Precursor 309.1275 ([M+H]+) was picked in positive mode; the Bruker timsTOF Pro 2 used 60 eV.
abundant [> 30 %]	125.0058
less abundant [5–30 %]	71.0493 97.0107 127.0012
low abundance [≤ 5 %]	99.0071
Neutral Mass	308.1195
Precursor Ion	C15H21N2O3S+
Formula	C15H20N2O3S
Rdbe	7
Smiles	N1(C(=O)C2CCCO2)CCN(C(=O)c2ccc(C)s2)CC1
